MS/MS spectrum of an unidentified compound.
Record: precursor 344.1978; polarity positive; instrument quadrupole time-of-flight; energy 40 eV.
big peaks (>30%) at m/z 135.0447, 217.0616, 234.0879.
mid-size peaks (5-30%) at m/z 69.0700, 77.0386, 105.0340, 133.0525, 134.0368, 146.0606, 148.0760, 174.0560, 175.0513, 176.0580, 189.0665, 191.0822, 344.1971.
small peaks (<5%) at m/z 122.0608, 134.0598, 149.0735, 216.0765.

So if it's [M+H]+, the molecule itself is 344.1978 - 1.0073 = 343.1905 Da.
10 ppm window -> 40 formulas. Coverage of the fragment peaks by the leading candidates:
C12H25N9OS +0.7 ppm, 99%
C19H25N3O3 +2.7 ppm, 99%
C14H26ClN7O +5.2 ppm, 95%
Tie-break: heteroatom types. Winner C19H25N3O3 (+2.7 ppm, RDBE 9); runner-up C12H25N9OS needs more element kinds.
Interpreting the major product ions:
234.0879 C11H12N3O3+, loss of C8H14
217.0616 C11H9N2O3+, loss of C8H17N
191.0822 C10H11N2O2+, loss of C9H15NO
189.0665 C10H9N2O2+, loss of C9H17NO
134.0368 C6H4N3O+, loss of C13H22O2
105.0340 C7H5O+, loss of C12H21N3O2
69.0700 C5H9+, loss of C14H17N3O3
Annotation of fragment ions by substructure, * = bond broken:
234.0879 *NC(=O)Cc1nnc(-c2ccccc2OC)o1
217.0616 *C(=O)Cc1nnc(-c2ccccc2OC)o1
191.0822 *Cc1nnc(-c2ccccc2OC)o1
189.0665 *Cc1nnc(-c2ccccc2OC)o1
Hit: N-(3,5-dimethylcyclohexyl)-2-[5-(2-methoxyphenyl)-1,3,4-oxadiazol-2-yl]acetamide, C19H25N3O3, COc1ccccc1-c1nnc(CC(=O)NC2CC(C)CC(C)C2)o1
